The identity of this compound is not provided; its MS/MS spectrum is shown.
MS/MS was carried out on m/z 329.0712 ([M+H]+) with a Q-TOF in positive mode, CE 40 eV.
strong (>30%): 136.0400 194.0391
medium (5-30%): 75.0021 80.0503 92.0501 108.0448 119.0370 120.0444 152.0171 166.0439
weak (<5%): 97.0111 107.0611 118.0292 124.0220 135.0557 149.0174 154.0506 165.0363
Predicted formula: C15H12N4O3S. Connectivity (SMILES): Cc1cc(=O)c(C(=O)Nc2nnc(C=Cc3ccco3)s2)c[nH]1. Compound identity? N-{5-[2-(furan-2-yl)ethenyl]-1,3,4-thiadiazol-2-yl}-6-methyl-4-oxo-1,4-dihydropyridine-3-carboxamide.
